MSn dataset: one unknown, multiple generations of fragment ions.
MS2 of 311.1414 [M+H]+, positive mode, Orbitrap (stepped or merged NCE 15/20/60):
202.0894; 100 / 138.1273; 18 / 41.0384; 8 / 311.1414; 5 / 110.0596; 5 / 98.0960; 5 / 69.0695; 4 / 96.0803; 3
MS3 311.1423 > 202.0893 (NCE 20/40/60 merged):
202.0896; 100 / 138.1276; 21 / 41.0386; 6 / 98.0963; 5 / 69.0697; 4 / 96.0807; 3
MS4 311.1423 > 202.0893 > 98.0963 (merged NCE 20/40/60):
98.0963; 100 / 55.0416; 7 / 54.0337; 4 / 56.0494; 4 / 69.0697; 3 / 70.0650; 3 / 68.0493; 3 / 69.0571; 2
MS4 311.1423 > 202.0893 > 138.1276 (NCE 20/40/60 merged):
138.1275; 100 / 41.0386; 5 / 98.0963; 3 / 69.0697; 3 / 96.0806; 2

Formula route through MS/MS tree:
C15H23N2O3S+ -(C6H7NO)-> C9H16NO2S+ -(C3H4O2S)-> C6H12N+
C15H23N2O3S+ -(C6H7NO)-> C9H16NO2S+ -(O2S)-> C9H16N+
- Neutral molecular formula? C15H22N2O3S
- Translate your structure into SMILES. Cc1cnccc1OCC1CCN(S(=O)(=O)C2CC2)CC1
